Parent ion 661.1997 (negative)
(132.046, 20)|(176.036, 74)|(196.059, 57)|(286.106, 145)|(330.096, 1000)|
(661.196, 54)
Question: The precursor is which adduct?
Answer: [2M-H]-
Question: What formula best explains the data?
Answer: C15H16F3NO4
Question: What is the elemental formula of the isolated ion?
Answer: C30H31F6N2O8-
Question: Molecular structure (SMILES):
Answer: O=C(O)c1cccc(CNC(=O)C2(C(F)(F)F)CCOCC2)c1
Question: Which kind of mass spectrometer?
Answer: Bruker timsTOF Pro 2
Question: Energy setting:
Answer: stepped 20/40/60 eV
Question: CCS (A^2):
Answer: 237.2
